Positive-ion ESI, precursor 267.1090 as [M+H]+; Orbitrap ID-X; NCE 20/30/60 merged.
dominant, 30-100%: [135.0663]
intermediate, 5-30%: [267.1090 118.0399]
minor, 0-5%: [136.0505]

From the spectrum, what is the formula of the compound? C11H14N4O4. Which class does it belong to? Nucleosides, nucleotides, and analogues > Pyrrolopyrimidine nucleosides and nucleotides. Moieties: alcohol; pyrimidine. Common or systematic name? tubercidin. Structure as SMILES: Nc1ncnc2c1ccn2C1OC(CO)C(O)C1O. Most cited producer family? Streptomycetaceae.
